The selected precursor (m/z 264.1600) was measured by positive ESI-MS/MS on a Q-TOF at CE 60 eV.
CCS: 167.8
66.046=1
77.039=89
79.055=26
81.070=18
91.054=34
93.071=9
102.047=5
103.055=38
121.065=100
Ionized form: [M+H]+. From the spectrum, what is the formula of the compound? C15H21NO3. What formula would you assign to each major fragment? 121.065 C8H9O+; 103.055 C8H7+; 91.054 C7H7+; 79.055 C6H7+; 77.039 C6H5+. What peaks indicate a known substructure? 91.054 = benzyl/tropylium; 77.039 = phenyl. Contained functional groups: amide, phenol, alcohol, benzene ring. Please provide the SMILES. Cc1ccc(CC(=O)NC2CCC(O)CC2)cc1O. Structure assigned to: 2-(3-hydroxy-4-methylphenyl)-N-[(1r,4r)-4-hydroxycyclohexyl]acetamide.
